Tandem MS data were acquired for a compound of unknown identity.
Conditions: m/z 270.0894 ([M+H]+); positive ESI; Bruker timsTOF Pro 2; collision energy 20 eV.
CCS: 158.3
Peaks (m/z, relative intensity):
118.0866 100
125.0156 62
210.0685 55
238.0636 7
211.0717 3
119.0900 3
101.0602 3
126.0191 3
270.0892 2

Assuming [M+H]+, subtracting the adduct gives 270.0894 - 1.0073 = 269.0821 Da for the neutral.
Accurate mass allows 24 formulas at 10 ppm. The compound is C13H16ClNO3 (+0.9 ppm, 6 rings plus double bonds).
Consistent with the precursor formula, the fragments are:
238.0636 C12H13ClNO2+, loss of methanol (CH4O)
210.0685 C11H13ClNO+, loss of C2H4O2
125.0156 C7H6Cl+, loss of C6H11NO3; chlorobenzyl
118.0866 C5H12NO2+, loss of C8H5ClO
Rough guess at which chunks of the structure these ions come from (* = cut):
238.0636 *C(=O)C(C)(C)NC(=O)Cc1ccc(Cl)cc1
210.0685 *C(C)(C)NC(=O)Cc1ccc(Cl)cc1
125.0156 *Cc1ccc(Cl)cc1
118.0866 *NC(C)(C)C(=O)OC
Conclusion: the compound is O=C(OC)C(C)(C)NC(=O)Cc1ccc(Cl)cc1, formula C13H16ClNO3.
